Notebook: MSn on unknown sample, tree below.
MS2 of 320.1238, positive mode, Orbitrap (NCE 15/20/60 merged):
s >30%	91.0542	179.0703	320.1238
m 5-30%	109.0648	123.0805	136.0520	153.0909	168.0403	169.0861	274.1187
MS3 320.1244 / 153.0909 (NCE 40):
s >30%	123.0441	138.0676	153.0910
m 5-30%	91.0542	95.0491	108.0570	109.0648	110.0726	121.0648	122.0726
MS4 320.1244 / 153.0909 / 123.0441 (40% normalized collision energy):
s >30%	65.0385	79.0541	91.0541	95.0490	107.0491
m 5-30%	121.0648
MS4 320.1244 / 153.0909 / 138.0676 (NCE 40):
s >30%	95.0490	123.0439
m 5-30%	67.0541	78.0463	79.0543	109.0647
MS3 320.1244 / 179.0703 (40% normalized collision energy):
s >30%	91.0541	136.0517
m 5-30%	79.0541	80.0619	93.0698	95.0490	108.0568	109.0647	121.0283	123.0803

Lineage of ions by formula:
C15H18N3O5+, minus C6H5N3O3 gives C9H13O2+, minus C2H6 gives C7H7O2+
C15H18N3O5+, minus C6H5N3O3 gives C9H13O2+, minus CH3 gives C8H10O2+
C15H18N3O5+, minus C5H7N3O2 gives C10H11O3+
adduct	[M+H]+
formula	C15H17N3O5
smiles	COc1cc(C(=O)Nc2cnn(CC(=O)O)c2)cc(OC)c1C
